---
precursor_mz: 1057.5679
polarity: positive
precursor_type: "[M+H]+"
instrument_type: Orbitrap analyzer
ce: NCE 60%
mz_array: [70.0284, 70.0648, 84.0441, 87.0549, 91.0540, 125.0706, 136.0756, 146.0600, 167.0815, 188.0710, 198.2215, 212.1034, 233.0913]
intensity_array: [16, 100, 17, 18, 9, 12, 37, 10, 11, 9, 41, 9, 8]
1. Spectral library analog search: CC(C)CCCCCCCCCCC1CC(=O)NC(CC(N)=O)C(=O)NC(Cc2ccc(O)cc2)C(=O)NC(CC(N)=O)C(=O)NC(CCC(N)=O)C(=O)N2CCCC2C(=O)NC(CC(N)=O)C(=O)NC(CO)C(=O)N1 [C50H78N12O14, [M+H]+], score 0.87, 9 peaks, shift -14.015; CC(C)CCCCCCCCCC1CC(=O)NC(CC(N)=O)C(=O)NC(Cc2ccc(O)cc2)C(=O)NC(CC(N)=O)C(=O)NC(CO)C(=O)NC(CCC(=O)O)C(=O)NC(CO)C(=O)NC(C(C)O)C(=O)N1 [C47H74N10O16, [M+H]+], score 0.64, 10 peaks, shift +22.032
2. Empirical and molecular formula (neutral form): C49H76N12O14
3. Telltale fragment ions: 136.0756 = tyrosine immonium, 91.0540 = benzyl/tropylium, 70.0648 = pyrrolinium (proline/pyrrolidine immonium)
4. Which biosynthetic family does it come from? Amino acids and Peptides / Oligopeptides / Cyclic peptides
5. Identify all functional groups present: amide, lactam, phenol, alcohol, benzene ring, pyrrolidine, long alkyl chain
6. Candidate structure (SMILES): CC(C)CCCCCCCCCC1CC(=O)NC(CC(N)=O)C(=O)NC(Cc2ccc(O)cc2)C(=O)NC(CC(N)=O)C(=O)NC(CCC(N)=O)C(=O)N2CCCC2C(=O)NC(CC(N)=O)C(=O)NC(CO)C(=O)N1
7. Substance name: Iturin A4
